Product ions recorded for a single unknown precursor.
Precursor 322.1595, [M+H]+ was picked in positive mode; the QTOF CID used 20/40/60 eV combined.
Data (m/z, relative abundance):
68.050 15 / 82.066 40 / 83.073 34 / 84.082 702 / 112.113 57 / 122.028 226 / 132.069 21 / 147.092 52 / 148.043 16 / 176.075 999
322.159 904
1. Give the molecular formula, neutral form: C16H23N3O2S
2. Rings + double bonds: 7
3. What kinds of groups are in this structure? sulfonamide, benzene ring, piperidine, imidazole
4. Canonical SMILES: CCc1nc2ccccc2n1C1CCCN(S(=O)(=O)CC)C1
5. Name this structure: 1-[1-(ethanesulfonyl)piperidin-3-yl]-2-ethyl-1H-1,3-benzodiazole
